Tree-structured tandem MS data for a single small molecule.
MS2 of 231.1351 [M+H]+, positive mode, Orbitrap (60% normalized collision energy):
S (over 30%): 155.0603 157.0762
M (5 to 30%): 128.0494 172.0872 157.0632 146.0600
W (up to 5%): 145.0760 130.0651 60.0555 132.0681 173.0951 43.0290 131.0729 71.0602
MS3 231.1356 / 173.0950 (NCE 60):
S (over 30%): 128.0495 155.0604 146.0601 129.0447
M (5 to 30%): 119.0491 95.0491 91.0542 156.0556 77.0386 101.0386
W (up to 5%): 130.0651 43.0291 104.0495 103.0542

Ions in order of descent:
C11H15N6+, minus CH4N3 gives C10H11N3+
1. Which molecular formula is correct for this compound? C11H14N6
2. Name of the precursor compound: Sardomozide
3. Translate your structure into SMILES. N=C(N)c1cccc2c1CCC2=NN=C(N)N
